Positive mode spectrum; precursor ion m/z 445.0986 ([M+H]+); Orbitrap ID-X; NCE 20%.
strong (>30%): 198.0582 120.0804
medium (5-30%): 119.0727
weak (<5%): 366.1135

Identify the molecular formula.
C22H21ClN2O4S
Q: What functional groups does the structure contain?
amide, aniline nitrogen, sulfonamide, benzene ring, aryl chloride
Structure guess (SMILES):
CC(C(=O)Nc1cc(Cl)ccc1Oc1ccccc1)N(c1ccccc1)S(C)(=O)=O
